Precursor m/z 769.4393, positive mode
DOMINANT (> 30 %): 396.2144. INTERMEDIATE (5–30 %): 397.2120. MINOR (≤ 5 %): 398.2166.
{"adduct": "[2M+Na]+", "formula": "C22H31NO4", "fragments": "396.2144 C22H31NNaO4+", "instrument": "Bruker timsTOF Pro 2", "collision_energy": "40 eV", "ccs": "283.9"}
